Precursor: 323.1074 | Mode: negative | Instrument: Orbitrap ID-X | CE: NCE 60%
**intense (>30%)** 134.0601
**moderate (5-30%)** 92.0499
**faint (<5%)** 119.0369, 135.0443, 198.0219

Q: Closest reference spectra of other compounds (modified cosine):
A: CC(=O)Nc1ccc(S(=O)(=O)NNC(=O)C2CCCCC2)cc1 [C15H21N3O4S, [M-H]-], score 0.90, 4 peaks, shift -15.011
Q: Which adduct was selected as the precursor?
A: [M-H]-
Q: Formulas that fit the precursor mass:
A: C15H20N2O4S (+0.9 ppm), C18H17ClN4 (+1.5 ppm), C13H22F2N2OS2 (+1.6 ppm), C7H20Cl2F2N8 (-2.9 ppm); 32 CHNOPSFCl formulas within 5 ppm
Q: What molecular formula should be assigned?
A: C15H20N2O4S
Q: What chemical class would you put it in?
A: Organooxygen compounds / Carbonyl compounds
Q: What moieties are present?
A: ketone, sulfonamide, urea, benzene ring
Q: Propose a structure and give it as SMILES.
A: c1(S(=O)(=O)NC(=O)NC2CCCCC2)ccc(C(C)=O)cc1
Q: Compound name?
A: acetohexamide
